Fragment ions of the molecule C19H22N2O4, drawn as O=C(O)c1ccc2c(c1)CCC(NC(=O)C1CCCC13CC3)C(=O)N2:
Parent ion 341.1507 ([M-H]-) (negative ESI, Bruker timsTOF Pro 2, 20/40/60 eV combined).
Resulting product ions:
MZ | rel. int. | Ion
341.150 | 100 | C19H21N2O4-
297.160 | 29 | C18H21N2O2-
219.077 | 20 | C11H11N2O3-
175.088 | 15 | C10H11N2O-
106.066 | 8 | C7H8N-
178.087 | 7 | C10H12NO2-
174.055 | 5 | C10H8NO2-
138.092 | 5 | C8H12NO-
118.066 | 5 | C8H8N-
132.045 | 4 | C8H6NO-
130.066 | 3 | C9H8N-
253.172 | 3 | C17H21N2-
162.056 | 3 | C9H8NO2-
Ion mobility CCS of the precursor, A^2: 188.6
